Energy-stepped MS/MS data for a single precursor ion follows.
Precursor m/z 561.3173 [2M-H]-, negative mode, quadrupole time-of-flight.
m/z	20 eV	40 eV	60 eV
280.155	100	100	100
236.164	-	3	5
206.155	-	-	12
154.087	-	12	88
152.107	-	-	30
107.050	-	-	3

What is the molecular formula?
C15H23NO4
Proposed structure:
O=C(O)C1CC12CCN(C(=O)CCC1CCCO1)CC2
